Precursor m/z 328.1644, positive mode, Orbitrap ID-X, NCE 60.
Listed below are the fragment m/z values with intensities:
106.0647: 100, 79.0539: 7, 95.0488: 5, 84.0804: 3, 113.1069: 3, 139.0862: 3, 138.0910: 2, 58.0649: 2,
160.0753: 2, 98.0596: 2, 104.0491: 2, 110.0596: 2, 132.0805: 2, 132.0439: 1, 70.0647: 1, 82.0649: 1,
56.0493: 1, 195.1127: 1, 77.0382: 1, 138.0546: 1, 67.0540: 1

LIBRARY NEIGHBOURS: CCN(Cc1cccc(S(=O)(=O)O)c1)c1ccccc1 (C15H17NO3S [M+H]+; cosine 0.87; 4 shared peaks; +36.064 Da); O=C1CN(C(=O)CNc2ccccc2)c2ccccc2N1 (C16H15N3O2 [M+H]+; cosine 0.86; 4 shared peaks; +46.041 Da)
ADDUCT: [M+H]+
FORMULA: C18H21N3O3
FRAGMENTS: 113.1069 C6H13N2+, 106.0647 C7H8N+, 95.0488 C6H7O+, 84.0804 C5H10N+, 79.0539 C6H7+
SMILES: O=C(C1CC(=O)N(c2ccccc2)C1)N1CCN(C2CC2)C(=O)C1
NAME: 1-cyclopropyl-4-(5-oxo-1-phenylpyrrolidine-3-carbonyl)piperazin-2-one
